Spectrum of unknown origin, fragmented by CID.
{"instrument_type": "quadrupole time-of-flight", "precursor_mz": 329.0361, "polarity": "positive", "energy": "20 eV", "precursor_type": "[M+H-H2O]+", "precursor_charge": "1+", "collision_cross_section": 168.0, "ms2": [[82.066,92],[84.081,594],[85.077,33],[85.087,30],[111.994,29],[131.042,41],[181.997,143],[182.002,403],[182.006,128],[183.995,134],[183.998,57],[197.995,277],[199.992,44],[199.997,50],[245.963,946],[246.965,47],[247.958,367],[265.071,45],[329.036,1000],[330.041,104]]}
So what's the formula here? C13H15ClN2O5S. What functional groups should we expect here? lactam; alcohol; sulfonamide; benzene ring; aryl chloride. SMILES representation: CC1(CO)CCN1S(=O)(=O)c1cc2c(cc1Cl)NC(=O)CO2.
